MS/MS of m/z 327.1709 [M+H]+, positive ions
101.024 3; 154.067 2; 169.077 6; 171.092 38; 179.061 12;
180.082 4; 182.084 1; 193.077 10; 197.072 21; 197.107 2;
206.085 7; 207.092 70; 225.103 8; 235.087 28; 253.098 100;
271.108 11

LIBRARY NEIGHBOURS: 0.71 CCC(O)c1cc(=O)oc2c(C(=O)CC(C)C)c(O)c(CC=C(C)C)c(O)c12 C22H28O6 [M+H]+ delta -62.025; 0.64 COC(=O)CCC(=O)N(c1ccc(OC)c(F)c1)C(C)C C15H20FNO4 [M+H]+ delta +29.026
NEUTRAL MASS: 326.1630
FORMULA: C19H22N2O3
FRAGMENTS: 271.108 C15H15N2O3+; 253.098 C15H13N2O2+; 235.087 C15H11N2O+; 207.092 C14H11N2+; 197.072 C12H9N2O+; 193.077 C13H9N2+; 179.061 C12H7N2+; 171.092 C11H11N2+
NEUTRAL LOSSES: C4H8 (butene) to 271.108
GROUPS: ester, amide, benzene ring, pyridine
SMILES: O=C(CCC(=O)OC(C)(C)C)Nc1ccccc1-c1ccncc1
NAME: tert-butyl 3-{[2-(pyridin-4-yl)phenyl]carbamoyl}propanoate
INSTRUMENT: Bruker timsTOF Pro 2
COLLISION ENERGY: 40 eV
CCS: 179.0
